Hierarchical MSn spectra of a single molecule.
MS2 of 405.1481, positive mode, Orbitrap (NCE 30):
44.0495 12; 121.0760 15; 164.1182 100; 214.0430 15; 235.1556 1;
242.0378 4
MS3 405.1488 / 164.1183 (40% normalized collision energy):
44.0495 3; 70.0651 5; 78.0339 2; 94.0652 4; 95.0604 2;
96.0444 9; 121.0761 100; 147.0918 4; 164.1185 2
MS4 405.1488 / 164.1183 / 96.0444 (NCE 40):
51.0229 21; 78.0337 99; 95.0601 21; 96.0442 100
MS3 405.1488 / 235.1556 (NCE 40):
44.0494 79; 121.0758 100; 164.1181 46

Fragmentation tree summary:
C20H23ClFN4O2+, minus C11H9ClFNO2 gives C9H14N3+
C20H23ClFN4O2+, minus C8H4ClFO gives C12H19N4O+
Adduct: [M+H]+
What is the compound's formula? C20H22ClFN4O2
Structure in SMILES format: CC(NC(=O)Cc1c(F)cccc1Cl)C(=O)N1CCN(c2ccccn2)CC1
So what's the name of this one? 2-(2-CHLORO-6-FLUOROPHENYL)-N-{1-OXO-1-[4-(PYRIDIN-2-YL)PIPERAZIN-1-YL]PROPAN-2-YL}ACETAMIDE
